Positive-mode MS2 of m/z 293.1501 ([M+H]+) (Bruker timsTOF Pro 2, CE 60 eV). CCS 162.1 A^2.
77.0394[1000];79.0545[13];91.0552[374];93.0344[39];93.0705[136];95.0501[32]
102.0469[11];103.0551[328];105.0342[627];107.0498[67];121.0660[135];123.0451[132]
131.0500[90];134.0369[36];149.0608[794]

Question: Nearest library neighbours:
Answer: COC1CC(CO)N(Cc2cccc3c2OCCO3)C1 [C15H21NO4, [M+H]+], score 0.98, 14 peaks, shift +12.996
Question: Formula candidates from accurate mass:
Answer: C15H20N2O4 (+1.8 ppm), C13H22F2N2OS (+2.5 ppm), C12H24N2O4S (-9.8 ppm); 23 CHNOPSFCl formulas within 10 ppm
Question: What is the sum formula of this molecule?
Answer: C15H20N2O4
Question: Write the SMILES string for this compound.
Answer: c1ccc(CN2CCOC(C)C2C(N)=O)c2c1OCCO2
Question: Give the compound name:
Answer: (2R,3S)-4-[(2,3-dihydro-1,4-benzodioxin-5-yl)methyl]-2-methylmorpholine-3-carboxamide
